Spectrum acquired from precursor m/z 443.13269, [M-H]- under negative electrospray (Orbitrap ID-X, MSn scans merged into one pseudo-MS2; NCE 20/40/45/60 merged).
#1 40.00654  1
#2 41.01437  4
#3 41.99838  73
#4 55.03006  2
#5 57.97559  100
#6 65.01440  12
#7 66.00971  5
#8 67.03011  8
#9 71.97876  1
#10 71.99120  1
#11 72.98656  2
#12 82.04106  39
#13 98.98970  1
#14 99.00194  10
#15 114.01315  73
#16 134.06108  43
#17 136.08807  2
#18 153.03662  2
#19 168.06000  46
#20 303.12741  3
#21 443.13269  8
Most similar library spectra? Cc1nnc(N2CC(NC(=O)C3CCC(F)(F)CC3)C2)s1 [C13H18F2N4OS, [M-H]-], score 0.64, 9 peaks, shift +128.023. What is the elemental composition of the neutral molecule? C20H24N6O2S2. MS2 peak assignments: 114.01315 C3H4N3S-, 57.97559 CNS-, 41.99838 CNO-. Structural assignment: Cc1cccc(C(=O)NC(c2nnc(SCC(=O)Nc3nccs3)n2C)C(C)C)c1.
